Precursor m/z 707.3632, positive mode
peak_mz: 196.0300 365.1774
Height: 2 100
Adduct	[2M+Na]+
Formula	C16H24F2N4O2
Instrument	Bruker timsTOF Pro 2
Collision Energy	40 eV
Ccs	253.7
